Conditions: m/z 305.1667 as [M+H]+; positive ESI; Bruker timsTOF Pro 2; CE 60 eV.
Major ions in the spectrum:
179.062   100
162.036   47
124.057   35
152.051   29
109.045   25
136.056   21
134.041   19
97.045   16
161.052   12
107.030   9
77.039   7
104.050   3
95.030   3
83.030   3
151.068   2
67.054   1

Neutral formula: C17H21FN2O2
Substructure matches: alcohol, benzene ring, pyrimidine, aryl fluoride
What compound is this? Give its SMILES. C1CCCC1CC(O)Cn1cnc2cc(F)c(C)cc2c1=O
